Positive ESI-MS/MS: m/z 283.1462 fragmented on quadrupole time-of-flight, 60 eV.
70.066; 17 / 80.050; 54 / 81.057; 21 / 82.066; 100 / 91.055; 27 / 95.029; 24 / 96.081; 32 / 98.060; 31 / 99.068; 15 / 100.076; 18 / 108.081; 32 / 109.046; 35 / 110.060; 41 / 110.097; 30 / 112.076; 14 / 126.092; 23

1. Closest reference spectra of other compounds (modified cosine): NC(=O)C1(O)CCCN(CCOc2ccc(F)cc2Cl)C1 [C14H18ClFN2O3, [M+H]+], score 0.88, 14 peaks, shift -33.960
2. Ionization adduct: [M+H]+
3. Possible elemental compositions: C9H23ClN6S (-1.5 ppm), C15H23O3P (+1.6 ppm), C14H19FN2O3 (+3.4 ppm), C17H18N2O2 (+7.4 ppm), C14H22ClF3 (+9.6 ppm); 24 CHNOPSFCl formulas within 10 ppm
4. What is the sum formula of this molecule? C14H19FN2O3
5. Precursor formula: C14H20FN2O3+
6. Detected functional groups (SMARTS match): amide, alcohol, tertiary amine, benzene ring, piperidine, aryl fluoride
7. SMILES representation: NC(=O)C1(O)CCCN(CCOc2ccccc2F)C1
8. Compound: 1-[2-(2-fluorophenoxy)ethyl]-3-hydroxypiperidine-3-carboxamide
